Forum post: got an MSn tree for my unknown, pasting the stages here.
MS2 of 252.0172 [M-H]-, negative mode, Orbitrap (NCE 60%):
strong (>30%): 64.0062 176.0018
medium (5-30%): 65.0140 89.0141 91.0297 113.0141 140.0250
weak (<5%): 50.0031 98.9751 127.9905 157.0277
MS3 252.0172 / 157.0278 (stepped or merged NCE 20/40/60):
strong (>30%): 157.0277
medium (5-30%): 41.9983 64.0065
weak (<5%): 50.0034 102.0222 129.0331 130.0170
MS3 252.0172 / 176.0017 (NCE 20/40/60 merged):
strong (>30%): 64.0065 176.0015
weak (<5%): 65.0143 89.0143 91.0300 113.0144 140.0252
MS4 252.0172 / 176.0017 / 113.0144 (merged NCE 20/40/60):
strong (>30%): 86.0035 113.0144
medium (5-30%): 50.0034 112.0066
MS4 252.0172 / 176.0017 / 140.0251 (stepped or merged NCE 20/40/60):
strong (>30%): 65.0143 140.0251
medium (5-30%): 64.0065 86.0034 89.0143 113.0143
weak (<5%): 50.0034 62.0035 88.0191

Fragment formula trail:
C10H7ClN3O3-, minus C2H4ClO2 gives C8H3N3O-
C10H7ClN3O3-, minus C2H4O3 gives C8H3ClN3-, minus ClH gives C8H2N3-
FORMULA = C10H8ClN3O3
SMILES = O(C)c1cc(C(=O)O)n(-c2ncccc2Cl)n1
NAME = 1-(3-chloropyridin-2-yl)-3-methoxy-1H-pyrazole-5-carboxylic acid
